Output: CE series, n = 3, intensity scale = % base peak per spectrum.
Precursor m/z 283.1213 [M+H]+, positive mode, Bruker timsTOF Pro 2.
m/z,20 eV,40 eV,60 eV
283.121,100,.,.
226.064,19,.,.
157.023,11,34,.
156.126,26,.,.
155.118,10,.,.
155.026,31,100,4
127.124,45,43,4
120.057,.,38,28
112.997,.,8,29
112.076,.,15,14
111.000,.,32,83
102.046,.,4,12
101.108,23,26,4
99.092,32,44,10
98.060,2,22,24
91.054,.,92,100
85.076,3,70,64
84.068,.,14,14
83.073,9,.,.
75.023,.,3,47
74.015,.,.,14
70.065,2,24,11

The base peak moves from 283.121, C14H20ClN2O2+, at the lowest energy to 91.054, C7H7+, at the highest.
- Elemental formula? C14H19ClN2O2
- Assigned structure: CC1CN(C(=O)C(C)Oc2ccccc2Cl)CCN1
